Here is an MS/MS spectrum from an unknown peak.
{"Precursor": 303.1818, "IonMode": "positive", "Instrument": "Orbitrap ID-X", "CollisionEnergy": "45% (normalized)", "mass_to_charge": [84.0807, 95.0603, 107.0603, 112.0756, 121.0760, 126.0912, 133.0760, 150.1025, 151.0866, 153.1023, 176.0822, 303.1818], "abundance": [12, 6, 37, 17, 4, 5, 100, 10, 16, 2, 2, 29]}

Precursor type [M+H]+; M(neutral) = 303.1818 - 1.0073 = 302.1745 Da.
5 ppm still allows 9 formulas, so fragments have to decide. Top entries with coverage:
C16H22N4O2 +0.8 ppm, 100%
C9H22N10S -1.5 ppm, 80%
C13H23FN4O3 -3.0 ppm, 52%
C11H23ClN8 +3.7 ppm, 34%
C14H27N2O3P -4.7 ppm, 47%
Alternative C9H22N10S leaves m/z 112.0756 unexplained; C16H22N4O2 annotates it as C6H10NO+.
Preferred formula C16H22N4O2 -- +0.8 ppm, RDBE 8, strongest fragment support.
Peak-by-peak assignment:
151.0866 C8H11N2O+, loss of C8H12N2O
150.1025 C8H12N3+, loss of C8H11NO2
133.0760 C8H9N2+, loss of C8H14N2O2
126.0912 C7H12NO+, loss of C9H11N3O
121.0760 C7H9N2+, loss of C9H14N2O2
112.0756 C6H10NO+, loss of C10H13N3O
107.0603 C6H7N2+, loss of C10H16N2O2
95.0603 C5H7N2+, loss of C11H16N2O2
84.0807 C5H10N+, loss of C11H13N3O2; tetrahydropyridinium (piperidine type)
The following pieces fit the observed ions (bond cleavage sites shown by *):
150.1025 *NC1CN(c2ccccn2)C1
133.0760 *C1CN(c2ccccn2)C1
126.0912 *C1CCN(C(C)=O)CC1
121.0760 *CN(C*)c1ccccn1
Our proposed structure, CC(=O)N1CCC(C(=O)NC2CN(c3ccccn3)C2)CC1, matches the formula C16H22N4O2.
